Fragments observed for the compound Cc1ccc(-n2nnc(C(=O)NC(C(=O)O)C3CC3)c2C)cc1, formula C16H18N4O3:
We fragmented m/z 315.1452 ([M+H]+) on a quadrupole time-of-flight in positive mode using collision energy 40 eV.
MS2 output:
   mass/charge     norm. int.     assignment
        91.054           19.9          C7H7+
       115.054            7.9
       117.070           10.9
       130.065            4.0
       131.073           10.8
       132.081          100.0
       142.066            3.4
       143.074           18.5
       144.081           85.0
       146.096            4.7
       172.076           50.2
       200.083            3.2     C11H10N3O+
